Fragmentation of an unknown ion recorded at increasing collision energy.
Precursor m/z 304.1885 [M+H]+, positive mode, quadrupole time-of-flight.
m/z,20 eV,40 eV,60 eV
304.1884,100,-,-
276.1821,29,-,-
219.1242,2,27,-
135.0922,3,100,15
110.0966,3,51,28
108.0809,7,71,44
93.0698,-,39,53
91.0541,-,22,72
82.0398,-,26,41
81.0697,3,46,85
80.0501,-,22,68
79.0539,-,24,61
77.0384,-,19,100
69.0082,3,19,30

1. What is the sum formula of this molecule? C14H21N7O
2. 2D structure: CC(C)c1noc(C23CCCC2CN(c2nnnn2C)C3)n1
